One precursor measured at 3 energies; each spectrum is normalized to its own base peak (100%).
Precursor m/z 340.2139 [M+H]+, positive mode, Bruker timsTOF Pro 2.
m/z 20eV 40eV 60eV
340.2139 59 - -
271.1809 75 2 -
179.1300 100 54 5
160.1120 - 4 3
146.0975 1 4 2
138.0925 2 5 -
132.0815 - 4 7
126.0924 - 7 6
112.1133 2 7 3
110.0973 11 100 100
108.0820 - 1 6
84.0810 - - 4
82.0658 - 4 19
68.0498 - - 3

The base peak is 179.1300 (C9H15N4+) when the collision energy is low and 110.0973 (C7H12N+) when it is high.
Question: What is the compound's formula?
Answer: C19H25N5O
Question: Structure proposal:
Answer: C(=O)(C(C)N1CCCC1Cn1cncn1)N1CCc2ccccc2C1
